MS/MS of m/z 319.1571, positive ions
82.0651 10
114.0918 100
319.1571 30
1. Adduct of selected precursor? [M+H]+
2. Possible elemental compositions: C18H23ClN2O (-0.2 ppm), C16H19FN4O2 (+1.9 ppm), C16H27FOS2 (+3.4 ppm), C11H19F5N4O (+6.0 ppm), C19H26S2 (+7.0 ppm); 37 CHNOPSFCl formulas within 10 ppm
3. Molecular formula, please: C16H19FN4O2
4. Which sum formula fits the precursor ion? C16H20FN4O2+
5. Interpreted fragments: 114.0918 C6H12NO+; 82.0651 C5H8N+
6. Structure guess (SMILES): COC1CC(C(=O)Nc2cnn(-c3ccccc3F)c2)N(C)C1
7. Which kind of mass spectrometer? Bruker timsTOF Pro 2
8. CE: 20 eV
9. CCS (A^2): 175.6
